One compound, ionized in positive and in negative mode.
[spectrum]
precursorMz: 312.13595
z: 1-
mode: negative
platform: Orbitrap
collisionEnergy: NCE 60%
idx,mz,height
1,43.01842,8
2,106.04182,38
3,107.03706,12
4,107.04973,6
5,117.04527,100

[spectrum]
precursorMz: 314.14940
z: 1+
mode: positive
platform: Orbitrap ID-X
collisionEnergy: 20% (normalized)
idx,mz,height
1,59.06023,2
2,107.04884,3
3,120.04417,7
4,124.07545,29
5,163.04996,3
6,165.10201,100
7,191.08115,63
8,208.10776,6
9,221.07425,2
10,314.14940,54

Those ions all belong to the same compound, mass 313.1432 from 312.13595 as [M-H]-, 313.1421 from 314.14940 as [M+H]+.
formula: C17H19N3O3
fragments: from the [M+H]+ precursor, 208.10776 C10H14N3O2+; 191.08115 C10H11N2O2+; 165.10201 C9H13N2O+; 124.07545 C7H10NO+; 120.04417 C7H6NO+
smiles: C(=NNC(=O)Nc1ccc(OC)cc1)c1ccccc1OCC
